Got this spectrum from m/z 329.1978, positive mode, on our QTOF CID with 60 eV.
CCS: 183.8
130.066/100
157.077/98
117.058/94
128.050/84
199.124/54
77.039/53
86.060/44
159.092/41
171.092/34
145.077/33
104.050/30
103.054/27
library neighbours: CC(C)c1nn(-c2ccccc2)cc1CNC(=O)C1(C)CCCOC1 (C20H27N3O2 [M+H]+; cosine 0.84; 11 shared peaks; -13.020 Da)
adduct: [M+H]+
neutral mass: 328.1899
candidate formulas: C18H24N4O2 (+1.8 ppm), C18H32OS2 (+3.2 ppm), C15H25F5N2 (-10.0 ppm); 29 CHNOPSFCl formulas within 10 ppm
formula: C18H24N4O2
fragments: 199.124 C13H15N2+; 157.077 C10H9N2+; 128.050 C9H6N+; 86.060 C4H8NO+; 77.039 C6H5+
groups: amide; secondary amine; benzene ring; morpholine; pyrazole
smiles: N(Cc1cn(-c2ccccc2)nc1C(C)C)C(=O)C1COCCN1
